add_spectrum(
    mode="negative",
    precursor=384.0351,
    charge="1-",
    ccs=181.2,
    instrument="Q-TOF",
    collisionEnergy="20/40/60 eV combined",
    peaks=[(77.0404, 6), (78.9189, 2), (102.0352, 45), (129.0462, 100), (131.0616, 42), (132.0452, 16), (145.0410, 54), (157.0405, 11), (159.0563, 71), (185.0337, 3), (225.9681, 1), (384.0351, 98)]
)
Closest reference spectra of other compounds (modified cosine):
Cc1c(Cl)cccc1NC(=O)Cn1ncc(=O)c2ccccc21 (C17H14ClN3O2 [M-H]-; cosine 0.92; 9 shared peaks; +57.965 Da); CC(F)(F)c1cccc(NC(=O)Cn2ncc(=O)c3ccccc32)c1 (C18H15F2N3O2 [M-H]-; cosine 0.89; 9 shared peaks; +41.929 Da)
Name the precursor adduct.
[M-H]-
Mass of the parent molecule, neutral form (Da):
385.0426
Molecular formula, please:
C18H16BrN3O2
Single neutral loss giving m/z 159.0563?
C9H8BrNO
Are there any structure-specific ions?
78.9189 = bromide
Propose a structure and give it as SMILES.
CC(NC(=O)Cn1ncc(=O)c2ccccc21)c1ccc(Br)cc1
